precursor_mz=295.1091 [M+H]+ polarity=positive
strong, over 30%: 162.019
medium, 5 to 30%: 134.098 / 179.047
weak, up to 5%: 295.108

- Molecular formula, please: C14H15FN2O4
- What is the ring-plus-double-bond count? 8
- Identify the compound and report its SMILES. c1cc2oc(=O)[nH]c2cc1C(=O)NC1(CF)CCOCC1
- What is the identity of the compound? N-[4-(fluoromethyl)oxan-4-yl]-2-oxo-2,3-dihydro-1,3-benzoxazole-5-carboxamide
- MS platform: Bruker timsTOF Pro 2
- Collision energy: 20 eV
- CCS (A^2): 166.8
